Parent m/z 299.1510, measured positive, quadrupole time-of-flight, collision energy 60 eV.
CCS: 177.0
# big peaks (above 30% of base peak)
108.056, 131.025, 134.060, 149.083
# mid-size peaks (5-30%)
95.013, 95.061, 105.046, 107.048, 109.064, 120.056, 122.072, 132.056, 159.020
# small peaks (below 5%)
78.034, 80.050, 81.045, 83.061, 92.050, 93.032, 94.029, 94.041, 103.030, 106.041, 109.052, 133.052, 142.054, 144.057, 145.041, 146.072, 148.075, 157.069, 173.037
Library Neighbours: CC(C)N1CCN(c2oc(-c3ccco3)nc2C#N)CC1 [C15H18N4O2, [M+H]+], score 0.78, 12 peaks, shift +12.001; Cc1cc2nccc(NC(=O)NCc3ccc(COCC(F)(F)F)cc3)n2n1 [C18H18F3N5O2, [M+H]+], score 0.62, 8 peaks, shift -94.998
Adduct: [M+H]+
Neutral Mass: 298.1430
Formula: C16H18N4O2
Precursor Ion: C16H19N4O2+
Groups: tertiary amine, nitrile, piperazine, furan
Smiles: C=C(C)CN1CCN(c2oc(-c3ccco3)nc2C#N)CC1
